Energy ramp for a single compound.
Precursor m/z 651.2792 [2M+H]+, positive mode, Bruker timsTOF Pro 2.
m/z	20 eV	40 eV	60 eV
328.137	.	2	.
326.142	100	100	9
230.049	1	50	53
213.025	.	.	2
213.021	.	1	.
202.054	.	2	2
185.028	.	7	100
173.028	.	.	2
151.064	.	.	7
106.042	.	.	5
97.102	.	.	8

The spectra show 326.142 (C16H24NO4S+) as the strongest signal at low energy, with 185.028 (C8H9O3S+) taking its place at high energy.
{"formula": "C16H23NO4S", "smiles": "CS(=O)(=O)c1ccc(OCC(=O)NC2CCCCCC2)cc1"}
